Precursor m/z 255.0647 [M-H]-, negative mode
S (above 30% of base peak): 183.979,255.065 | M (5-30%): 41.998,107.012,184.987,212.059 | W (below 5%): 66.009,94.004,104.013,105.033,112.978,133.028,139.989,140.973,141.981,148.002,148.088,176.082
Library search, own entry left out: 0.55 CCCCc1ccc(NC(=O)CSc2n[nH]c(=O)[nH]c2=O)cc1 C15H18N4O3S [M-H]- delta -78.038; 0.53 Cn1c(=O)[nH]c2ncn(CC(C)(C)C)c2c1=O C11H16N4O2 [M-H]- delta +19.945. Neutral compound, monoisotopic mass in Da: 256.0727. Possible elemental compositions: C9H21O2PS2 (-0.3 ppm), C6H11F3N6S (+0.7 ppm), C9H17ClO6 (+2.4 ppm), C10H13ClN4O2 (-2.8 ppm); 15 CHNOPSFCl formulas within 5 ppm. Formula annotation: C10H13ClN4O2. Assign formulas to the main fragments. 184.987 C5H2ClN4O2-; 183.979 C5HClN4O2-; 41.998 CNO-. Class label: Imidazopyrimidines / Purines and purine derivatives. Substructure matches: imidazole, pyrimidine, aryl chloride. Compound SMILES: CCCCCn1c(=O)[nH]c(=O)c2[nH]c(Cl)nc21. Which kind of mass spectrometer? Orbitrap ID-X. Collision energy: stepped or merged NCE 20/45/60.
